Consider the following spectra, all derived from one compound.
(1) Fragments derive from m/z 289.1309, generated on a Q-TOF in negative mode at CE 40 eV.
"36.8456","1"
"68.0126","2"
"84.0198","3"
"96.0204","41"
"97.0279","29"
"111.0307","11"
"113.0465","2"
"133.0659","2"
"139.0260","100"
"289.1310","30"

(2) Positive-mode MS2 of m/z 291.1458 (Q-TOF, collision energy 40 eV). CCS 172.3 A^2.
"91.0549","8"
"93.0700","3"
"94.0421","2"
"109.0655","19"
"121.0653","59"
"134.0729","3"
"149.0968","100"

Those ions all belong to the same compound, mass 290.1382 from 289.1309 as [M-H]-, 290.1385 from 291.1458 as [M+H]+.
{"formula": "C14H18N4O3", "fragments": "from the [M+H]+ precursor, 149.0968 C10H13O+; 109.0655 C7H9O+; 91.0549 C7H7+", "smiles": "COc1ccc(C(C)(C)C(=O)NCc2n[nH]c(=O)[nH]2)cc1"}
